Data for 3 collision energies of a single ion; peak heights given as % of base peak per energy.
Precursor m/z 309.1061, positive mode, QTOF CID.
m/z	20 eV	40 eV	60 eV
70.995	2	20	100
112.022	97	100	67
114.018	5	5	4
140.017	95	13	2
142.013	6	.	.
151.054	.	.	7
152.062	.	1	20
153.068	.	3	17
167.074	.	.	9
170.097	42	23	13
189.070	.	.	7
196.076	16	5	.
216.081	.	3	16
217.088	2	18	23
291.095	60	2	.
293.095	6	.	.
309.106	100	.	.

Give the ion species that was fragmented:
[M+H]+
Main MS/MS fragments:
291.095 C18H15N2S+; 196.076 C13H10NO+; 170.097 C12H12N+; 153.068 C12H9+; 152.062 C12H8+; 140.017 C6H6NOS+; 112.022 C5H6NS+
Molecular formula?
C18H16N2OS
Record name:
N-{[1,1'-biphenyl]-2-yl}-2-(2-methyl-1,3-thiazol-4-yl)acetamide
What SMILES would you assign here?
Cc1nc(CC(=O)Nc2ccccc2-c2ccccc2)cs1
